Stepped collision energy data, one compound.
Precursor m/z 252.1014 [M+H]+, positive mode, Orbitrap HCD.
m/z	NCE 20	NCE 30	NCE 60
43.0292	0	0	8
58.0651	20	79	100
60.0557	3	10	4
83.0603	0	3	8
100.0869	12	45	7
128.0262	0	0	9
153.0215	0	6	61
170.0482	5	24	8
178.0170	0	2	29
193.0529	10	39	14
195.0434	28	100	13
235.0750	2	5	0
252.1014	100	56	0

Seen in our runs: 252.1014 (C11H15ClN5+) tops the low-energy scan, 58.0651 (C3H8N+) tops the high-energy scan.
{"formula": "C11H14ClN5", "class": "Triazines / Aminotriazines", "smiles": "CC1(C)N=C(N)N=C(N)N1c1ccc(Cl)cc1", "name": "Cycloguanil"}
